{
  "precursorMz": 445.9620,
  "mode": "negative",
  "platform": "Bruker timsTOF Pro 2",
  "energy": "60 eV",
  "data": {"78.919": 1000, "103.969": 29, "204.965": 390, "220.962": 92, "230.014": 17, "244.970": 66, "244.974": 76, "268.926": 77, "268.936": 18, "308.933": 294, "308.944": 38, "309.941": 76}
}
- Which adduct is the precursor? [M-H]-
- So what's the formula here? C18H11BrFN3O3S
- Groups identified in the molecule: sulfonamide, benzene ring, aryl fluoride, aryl bromide
- SMILES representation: c1cc(Br)cc2ccc(S(=O)(=O)Nc3nnc(-c4ccc(F)cc4)o3)cc12
